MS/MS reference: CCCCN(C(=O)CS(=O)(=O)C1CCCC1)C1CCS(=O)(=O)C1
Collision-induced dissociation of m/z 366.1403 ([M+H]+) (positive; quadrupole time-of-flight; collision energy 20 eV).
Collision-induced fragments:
STRONG, > 30 %: 192.106 [C8H18NO2S+] 366.141 [C15H28NO5S2+]. MEDIUM, 5–30 %: 216.106 [C10H18NO2S+] 194.103. WEAK, ≤ 5 %: 234.116 [C10H20NO3S+] 112.113 [C7H14N+].
